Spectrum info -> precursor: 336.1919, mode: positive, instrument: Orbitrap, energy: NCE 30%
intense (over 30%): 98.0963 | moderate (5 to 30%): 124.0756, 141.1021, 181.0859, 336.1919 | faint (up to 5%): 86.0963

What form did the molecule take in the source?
[M+H]+
What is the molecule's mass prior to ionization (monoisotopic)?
335.1845
Formula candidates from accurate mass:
C17H25N3O4 (+0.3 ppm), C17H31ClFNS (-1.1 ppm), C10H22F5N7 (-3.2 ppm), C11H26N7O3P (+3.4 ppm), C12H25F4N3O3 (+4.2 ppm); 14 CHNOPSFCl formulas within 5 ppm
Formula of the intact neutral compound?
C17H25N3O4
Best-matching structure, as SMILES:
COc1cc(C=NNC(=O)CN2CCCCC2)cc(OC)c1OC
Compound:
2-(1-piperidinyl)-N'-(3,4,5-trimethoxybenzylidene)acetohydrazide
